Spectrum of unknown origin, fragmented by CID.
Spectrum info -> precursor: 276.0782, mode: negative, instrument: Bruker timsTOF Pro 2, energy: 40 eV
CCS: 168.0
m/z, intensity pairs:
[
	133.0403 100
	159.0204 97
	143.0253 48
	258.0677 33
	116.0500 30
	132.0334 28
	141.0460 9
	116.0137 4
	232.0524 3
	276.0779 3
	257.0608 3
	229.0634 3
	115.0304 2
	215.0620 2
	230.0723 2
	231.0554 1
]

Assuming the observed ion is [M-H]-, M is 276.0782 + 1.0073 = 277.0855 Da.
10 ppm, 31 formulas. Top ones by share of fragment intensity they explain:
C7H13FN7O2P +0.9 ppm, 100%
C16H11N3O2 +1.3 ppm, 100%
C13H12FN3O3 -2.9 ppm, 100%
C11H12ClN7 +4.4 ppm, 88%
C6H18ClFN5O2P -5.7 ppm, 95%
Tied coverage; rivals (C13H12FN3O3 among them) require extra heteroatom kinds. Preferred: C16H11N3O2, +1.3 ppm, RDBE 13.
With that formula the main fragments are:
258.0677 C16H8N3O-, loss of water (H2O)
159.0204 C8H3N2O2-, loss of C8H7N
143.0253 C8H3N2O-, loss of C8H7NO
133.0403 C7H5N2O-, loss of C9H5NO
116.0500 C8H6N-, loss of C8H4N2O2
Match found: C16H11N3O2 / c1(NC(=O)c2ccc3[nH]ccc3c2)cc(C#N)ccc1O
